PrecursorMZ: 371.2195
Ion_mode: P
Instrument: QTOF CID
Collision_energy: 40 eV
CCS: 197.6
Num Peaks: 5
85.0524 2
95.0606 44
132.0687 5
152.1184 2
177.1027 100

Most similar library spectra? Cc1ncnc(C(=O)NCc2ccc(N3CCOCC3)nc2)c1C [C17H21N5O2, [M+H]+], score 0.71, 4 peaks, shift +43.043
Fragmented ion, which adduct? [M+H]+
Neutral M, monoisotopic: 370.2117
Chemical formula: C19H26N6O2
Please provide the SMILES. Cn1ccnc1CN(C(=O)NCc1ccc(N2CCOCC2)nc1)C1CC1
